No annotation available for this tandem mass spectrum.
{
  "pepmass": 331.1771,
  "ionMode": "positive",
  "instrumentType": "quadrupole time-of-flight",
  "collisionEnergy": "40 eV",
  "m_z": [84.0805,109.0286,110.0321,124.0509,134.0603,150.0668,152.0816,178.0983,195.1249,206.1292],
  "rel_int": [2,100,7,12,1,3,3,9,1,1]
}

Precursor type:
[M+H]+
Neutral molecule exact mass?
330.1692
Elemental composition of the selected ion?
C17H23N4O3+
Write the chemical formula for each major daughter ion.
178.0983 C9H12N3O+, 152.0816 C7H10N3O+, 124.0509 C5H6N3O+, 109.0286 C6H5O2+
Annotation, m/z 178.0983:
C9H12N3O+
Neutral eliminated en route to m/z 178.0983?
C8H11NO2
Best-fit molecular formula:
C17H22N4O3
What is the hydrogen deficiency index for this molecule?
9
Structural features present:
amide, piperidine, furan, pyrimidine
Structure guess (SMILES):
CCOc1cc(N2CCC(NC(=O)c3ccoc3C)CC2)ncn1
Chemical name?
N-[1-(6-ethoxypyrimidin-4-yl)piperidin-4-yl]-2-methylfuran-3-carboxamide
